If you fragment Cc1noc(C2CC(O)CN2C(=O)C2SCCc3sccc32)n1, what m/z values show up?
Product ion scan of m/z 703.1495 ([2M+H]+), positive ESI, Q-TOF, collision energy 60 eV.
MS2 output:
High (over 30%): 154.999 | Mid (5 to 30%): 170.093 / 156.995 / 111.023 / 86.060 | Low (up to 5%): 121.009
